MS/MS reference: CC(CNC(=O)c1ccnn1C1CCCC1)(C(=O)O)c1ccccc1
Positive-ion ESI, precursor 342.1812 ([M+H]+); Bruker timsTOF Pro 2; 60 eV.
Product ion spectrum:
big peaks (30-100%) at m/z 95.025 [C4H3N2O+].
mid-size peaks (5-30%) at m/z 115.055 [C9H7+] 117.070 [C9H9+] 134.097 [C9H12N+].
small peaks (0-5%) at m/z 91.055 [C7H7+].
Ion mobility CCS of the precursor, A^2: 181.3
